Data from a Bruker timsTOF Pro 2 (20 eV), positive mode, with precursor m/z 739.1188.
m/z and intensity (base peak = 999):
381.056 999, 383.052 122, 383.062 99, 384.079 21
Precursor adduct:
[2M+Na]+
State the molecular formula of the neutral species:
C17H15ClN4OS
Any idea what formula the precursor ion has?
C34H30Cl2N8NaO2S2+
